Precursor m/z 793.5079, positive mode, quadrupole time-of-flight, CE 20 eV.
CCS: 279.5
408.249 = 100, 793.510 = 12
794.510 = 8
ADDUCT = [2M+Na]+
NEUTRAL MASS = 385.2590
FORMULA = C20H31N7O
